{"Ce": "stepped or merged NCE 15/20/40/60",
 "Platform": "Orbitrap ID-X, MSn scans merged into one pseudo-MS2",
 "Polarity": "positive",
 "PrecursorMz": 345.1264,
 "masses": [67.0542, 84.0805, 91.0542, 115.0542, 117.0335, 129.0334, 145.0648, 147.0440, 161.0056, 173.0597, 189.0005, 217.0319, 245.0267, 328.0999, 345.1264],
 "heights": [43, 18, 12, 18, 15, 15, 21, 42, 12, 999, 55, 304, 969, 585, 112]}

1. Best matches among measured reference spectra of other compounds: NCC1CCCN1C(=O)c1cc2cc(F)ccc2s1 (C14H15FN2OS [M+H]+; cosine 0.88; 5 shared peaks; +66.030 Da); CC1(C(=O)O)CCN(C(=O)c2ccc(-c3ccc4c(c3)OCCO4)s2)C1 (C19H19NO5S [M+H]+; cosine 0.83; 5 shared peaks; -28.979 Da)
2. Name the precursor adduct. [M+H]+
3. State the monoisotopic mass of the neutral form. 344.1195
4. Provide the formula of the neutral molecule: C18H20N2O3S
5. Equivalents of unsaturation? 10
6. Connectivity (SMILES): NC(CNC(=O)c1ccc(-c2ccc3c(c2)OCCO3)s1)C1CC1
